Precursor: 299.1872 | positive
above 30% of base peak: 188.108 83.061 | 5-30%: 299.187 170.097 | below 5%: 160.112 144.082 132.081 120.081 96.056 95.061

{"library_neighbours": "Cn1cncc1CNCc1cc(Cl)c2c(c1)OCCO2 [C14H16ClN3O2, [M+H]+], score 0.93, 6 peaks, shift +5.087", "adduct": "[M+H]+", "candidate_formulas": "C17H22N4O (+1.9 ppm), C15H27N2O2P (-3.7 ppm), C16H26O5 (+6.4 ppm); 18 CHNOPSFCl formulas within 10 ppm", "formula": "C17H22N4O", "fragments": "188.108 C12H14NO+; 170.097 C12H12N+; 83.061 C4H7N2+", "groups": "lactam; secondary amine; benzene ring; imidazole", "smiles": "CC(NCc1cncn1C)c1ccc(N2CCCC2=O)cc1", "instrument": "Bruker timsTOF Pro 2", "collision_energy": "40 eV", "ccs": "165.3"}
